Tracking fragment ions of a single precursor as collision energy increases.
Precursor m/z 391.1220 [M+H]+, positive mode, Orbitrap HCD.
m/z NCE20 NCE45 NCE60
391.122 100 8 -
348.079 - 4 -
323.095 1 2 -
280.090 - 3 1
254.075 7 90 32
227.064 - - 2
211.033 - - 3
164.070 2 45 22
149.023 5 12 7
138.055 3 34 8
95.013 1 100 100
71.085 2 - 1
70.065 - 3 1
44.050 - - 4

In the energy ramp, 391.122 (C21H19N4O2S+) starts as the base peak and 95.013 (C5H3O2+) ends as it.
Fragments: 254.075 C14H12N3S+; 164.070 C9H10NO2+; 138.055 C7H8NO2+; 95.013 C5H3O2+
Formula: C21H18N4O2S
Smiles: C1CN(C(=O)c2ccco2)CCN1c1ncnc2scc(-c3ccccc3)c12
